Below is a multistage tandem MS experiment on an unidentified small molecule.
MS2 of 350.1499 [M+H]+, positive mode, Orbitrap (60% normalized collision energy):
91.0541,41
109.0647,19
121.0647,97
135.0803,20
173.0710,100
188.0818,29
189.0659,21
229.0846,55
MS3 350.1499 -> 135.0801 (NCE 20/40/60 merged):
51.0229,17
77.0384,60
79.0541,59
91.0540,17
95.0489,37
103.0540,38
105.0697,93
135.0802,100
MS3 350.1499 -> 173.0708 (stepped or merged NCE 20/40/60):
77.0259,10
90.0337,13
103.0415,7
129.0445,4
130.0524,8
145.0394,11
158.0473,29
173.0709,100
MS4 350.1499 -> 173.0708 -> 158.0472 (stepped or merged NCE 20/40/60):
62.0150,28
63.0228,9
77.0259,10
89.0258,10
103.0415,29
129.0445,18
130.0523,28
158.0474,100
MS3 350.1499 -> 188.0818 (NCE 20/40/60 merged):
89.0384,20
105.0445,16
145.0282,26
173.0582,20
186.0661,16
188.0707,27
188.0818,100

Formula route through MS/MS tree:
C20H20N3O3+ -(C11H9N3O2)-> C9H11O+
C20H20N3O3+ -(C10H11NO2)-> C10H9N2O+ -(CH3)-> C9H6N2O+
C20H20N3O3+ -(C10H10O2)-> C10H10N3O+
Molecular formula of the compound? C20H19N3O3
Structural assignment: o1nc(-c2ccc3oc(CC)nc3c2)nc1CCc1ccccc1OC
